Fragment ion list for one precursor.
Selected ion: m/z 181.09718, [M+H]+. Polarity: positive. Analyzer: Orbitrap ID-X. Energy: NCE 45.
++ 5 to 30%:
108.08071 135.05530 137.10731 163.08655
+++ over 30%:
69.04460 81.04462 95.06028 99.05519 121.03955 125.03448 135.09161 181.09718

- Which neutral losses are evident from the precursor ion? CH2O2 (formic acid (or H2O + CO)) to 135.09161
- Which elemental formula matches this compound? C9H12N2O2
- Any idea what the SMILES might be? CC1CCn2ncc(C(=O)O)c2C1
- What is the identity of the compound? 5-methyl-4H,5H,6H,7H-pyrazolo[1,5-a]pyridine-3-carboxylic acid
